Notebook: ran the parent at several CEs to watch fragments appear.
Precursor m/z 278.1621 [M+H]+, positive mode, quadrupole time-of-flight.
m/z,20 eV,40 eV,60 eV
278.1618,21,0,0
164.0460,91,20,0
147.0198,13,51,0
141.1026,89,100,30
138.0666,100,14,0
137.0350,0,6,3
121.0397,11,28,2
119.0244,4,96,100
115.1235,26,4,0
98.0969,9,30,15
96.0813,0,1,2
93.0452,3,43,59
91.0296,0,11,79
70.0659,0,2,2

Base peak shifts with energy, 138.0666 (C6H8N3O+) first, then 119.0244 (C6H3N2O+) at the top of the ramp.
formula: C13H19N5O2
smiles: CN1CCC(NC(=O)Nc2cccc(C(N)=O)n2)CC1
